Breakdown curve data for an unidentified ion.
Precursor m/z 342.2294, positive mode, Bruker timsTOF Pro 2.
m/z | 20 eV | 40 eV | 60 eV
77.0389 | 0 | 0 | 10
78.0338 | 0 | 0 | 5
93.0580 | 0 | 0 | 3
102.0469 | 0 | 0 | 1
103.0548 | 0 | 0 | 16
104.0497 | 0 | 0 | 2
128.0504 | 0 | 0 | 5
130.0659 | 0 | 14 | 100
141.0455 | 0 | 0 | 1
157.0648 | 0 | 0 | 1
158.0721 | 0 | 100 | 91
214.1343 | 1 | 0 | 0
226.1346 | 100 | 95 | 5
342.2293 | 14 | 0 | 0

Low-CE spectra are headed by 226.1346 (C14H16N3+); high-CE spectra are headed by 130.0659 (C9H8N+).
Q: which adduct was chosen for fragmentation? [M+H]+
Which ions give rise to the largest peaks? 226.1346 C14H16N3+, 158.0721 C9H8N3+, 130.0659 C9H8N+
Formula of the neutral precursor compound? C19H27N5O
Output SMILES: CC(C)NC(=O)CNCc1cn(C2CCCC2)nc1-c1ccccn1
